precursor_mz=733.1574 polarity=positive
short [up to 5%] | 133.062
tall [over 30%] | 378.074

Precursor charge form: [2M+Na]+. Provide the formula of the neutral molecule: C14H17N3O6S. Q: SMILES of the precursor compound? c1c(S(=O)(=O)N(C)c2ccn(C)n2)cc(OC)c(OC)c1C(=O)O. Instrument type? Bruker timsTOF Pro 2. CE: 20/40/60 eV combined. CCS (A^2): 251.3.
